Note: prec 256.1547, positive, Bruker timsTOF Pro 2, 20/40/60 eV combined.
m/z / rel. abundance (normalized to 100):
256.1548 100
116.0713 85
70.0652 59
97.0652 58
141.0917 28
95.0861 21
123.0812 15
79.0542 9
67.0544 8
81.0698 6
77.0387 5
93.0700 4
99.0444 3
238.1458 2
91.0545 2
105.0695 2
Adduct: [M+H]+
Formula: C13H21NO4
Smiles: O=C(O)C1CCCN1C(=O)CCC1CCCOC1
